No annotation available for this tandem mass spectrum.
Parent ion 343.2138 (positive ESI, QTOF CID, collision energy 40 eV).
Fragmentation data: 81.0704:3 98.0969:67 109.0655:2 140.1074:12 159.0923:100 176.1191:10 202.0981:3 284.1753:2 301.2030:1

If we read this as [M+H]+, the neutral should be 343.2138 - 1.0073 = 342.2065 Da.
Of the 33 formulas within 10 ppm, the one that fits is C19H26N4O2 (+2.8 ppm, RDBE 9).
Fragment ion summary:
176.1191 C10H14N3+, loss of C9H13NO2
159.0923 C10H11N2+, loss of C9H16N2O2
140.1074 C8H14NO+, loss of C11H13N3O
98.0969 C6H12N+, loss of C13H15N3O2
Fragment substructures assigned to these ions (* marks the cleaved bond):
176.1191 *NCc1nc2cc(C)ccc2n1C
159.0923 *Cc1nc2cc(C)ccc2n1C
140.1074 *C1(NC(C)=O)CCCCC1
98.0969 *NC1(*)CCCCC1
The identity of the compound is CC(=O)NC1(C(=O)NCc2nc3cc(C)ccc3n2C)CCCCC1, formula C19H26N4O2.
